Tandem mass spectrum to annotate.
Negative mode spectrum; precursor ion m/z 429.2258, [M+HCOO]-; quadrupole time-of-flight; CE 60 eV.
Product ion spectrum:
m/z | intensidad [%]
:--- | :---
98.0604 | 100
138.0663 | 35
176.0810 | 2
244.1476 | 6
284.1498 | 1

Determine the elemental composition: C20H28N6O2. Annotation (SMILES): n1c(C)c(C(=O)N2CC(CNC(=O)C3(C)CC3)C(c3cncn3C)C2)cn1C.
